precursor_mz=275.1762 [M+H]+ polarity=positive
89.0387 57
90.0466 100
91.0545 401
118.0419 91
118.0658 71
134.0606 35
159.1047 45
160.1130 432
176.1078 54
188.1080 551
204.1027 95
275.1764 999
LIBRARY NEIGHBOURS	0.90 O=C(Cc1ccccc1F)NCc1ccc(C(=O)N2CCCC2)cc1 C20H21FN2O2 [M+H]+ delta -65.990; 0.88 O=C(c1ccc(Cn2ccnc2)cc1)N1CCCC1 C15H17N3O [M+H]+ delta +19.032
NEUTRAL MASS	274.1681
FORMULA	C16H22N2O2
FRAGMENTS	204.1027 C12H14NO2+, 188.1080 C12H14NO+, 160.1130 C11H14N+, 118.0658 C8H8N+, 118.0419 C8H6O+, 91.0545 C7H7+, 90.0466 C7H6+, 89.0387 C7H5+
NEUTRAL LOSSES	C4H9N (pyrrolidine) to 204.1027
DIAGNOSTIC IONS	91.0545 = benzyl/tropylium
GROUPS	amide; benzene ring; pyrrolidine
SMILES	O=C(c1ccc(CNC(=O)C(C)C)cc1)N1CCCC1
INSTRUMENT	Bruker timsTOF Pro 2
COLLISION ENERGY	20/40/60 eV combined
CCS	172.7
